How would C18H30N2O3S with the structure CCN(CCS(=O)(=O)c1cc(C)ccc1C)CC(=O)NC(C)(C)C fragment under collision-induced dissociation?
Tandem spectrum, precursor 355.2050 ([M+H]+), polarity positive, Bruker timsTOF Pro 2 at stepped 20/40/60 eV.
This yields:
strong (>30%): 355.206 [C18H31N2O3S+] 254.122 [C13H20NO2S+]
medium (5-30%): 299.143 [C14H23N2O3S+] 105.071 [C8H9+] 84.081 [C5H10N+]
